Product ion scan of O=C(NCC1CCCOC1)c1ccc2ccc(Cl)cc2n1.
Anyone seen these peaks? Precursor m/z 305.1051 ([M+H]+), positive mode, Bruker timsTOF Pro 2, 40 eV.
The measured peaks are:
ProductMz	81.0705	162.0109	180.0217	189.0220	190.0061	219.0326
RA	2	100	4	6	9	6
label	C6H9+	C9H5ClN+	-	C10H6ClN2+	C10H5ClNO+	C11H8ClN2O+
